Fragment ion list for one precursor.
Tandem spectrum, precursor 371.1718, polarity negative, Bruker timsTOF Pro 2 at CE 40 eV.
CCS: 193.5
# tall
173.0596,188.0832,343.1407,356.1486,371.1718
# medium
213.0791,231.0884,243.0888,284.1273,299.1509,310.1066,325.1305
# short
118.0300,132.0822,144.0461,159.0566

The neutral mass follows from [M-H]- as 371.1718 + 1.0073 = 372.1791 Da.
Got 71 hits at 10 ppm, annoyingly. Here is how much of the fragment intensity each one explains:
C13H25N8O3P +0.9 ppm, 96%
C19H24N4O4 -1.8 ppm, 98%
C10H26FN8O4P -2.1 ppm, 94%
Formula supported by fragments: C19H24N4O4, -1.8 ppm, RDBE 10.
Assign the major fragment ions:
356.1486 C18H20N4O4-, loss of a methyl radical (CH3)
343.1407 C17H19N4O4-, loss of ethylene (C2H4)
325.1305 C17H17N4O3-, loss of ethanol (C2H6O)
299.1509 C16H19N4O2-, loss of C3H4O2
243.0888 C12H11N4O2-, loss of C7H12O2
231.0884 C11H11N4O2-, loss of C8H12O2
213.0791 C11H9N4O-, loss of C8H14O3
188.0832 C10H10N3O-, loss of C9H13NO3
159.0566 C9H7N2O-, loss of C10H16N2O3
Substructure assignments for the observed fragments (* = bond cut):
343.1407 *OC(=O)C1CCC(NC(=O)c2cc(C3CC3)nc3c2c(=O)[nH]n3C)C1
325.1305 *C(=O)C1CCC(NC(=O)c2cc(C3CC3)nc3c2c(=O)[nH]n3C)C1
299.1509 *C1CCC(NC(=O)c2cc(C3CC3)nc3c2c(=O)[nH]n3C)C1
243.0888 *C(*)NC(=O)c1cc(C2CC2)nc2c1c(=O)[nH]n2C
Structure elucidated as CCOC(=O)C1CCC(NC(=O)c2cc(C3CC3)nc3c2c(=O)[nH]n3C)C1; its formula is C19H24N4O4.
